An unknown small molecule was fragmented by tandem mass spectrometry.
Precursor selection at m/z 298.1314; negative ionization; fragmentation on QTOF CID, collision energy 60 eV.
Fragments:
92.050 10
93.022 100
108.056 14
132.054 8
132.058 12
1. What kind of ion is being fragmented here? [M-H]-
2. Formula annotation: C15H17N5O2
3. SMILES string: Cc1cc(N2CCN(C(=O)c3ccc(=O)[nH]c3)CC2)ncn1
